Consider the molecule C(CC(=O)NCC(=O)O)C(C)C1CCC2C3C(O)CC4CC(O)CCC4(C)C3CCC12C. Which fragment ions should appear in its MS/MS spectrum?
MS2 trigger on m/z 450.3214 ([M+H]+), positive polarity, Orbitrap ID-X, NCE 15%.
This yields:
{76.039=46 <C2H6NO2+> / 158.081=80 <C7H12NO3+> / 175.148=35 <C13H19+> / 189.163=33 <C14H21+> / 201.163=38 <C15H21+> / 215.179=23 <C16H23+> / 238.143=32 <C13H20NO3+> / 321.257=25 <C24H33+> / 339.268=77 <C24H35O+> / 414.300=999 <C26H40NO3+> / 432.311=258 <C26H42NO4+>}
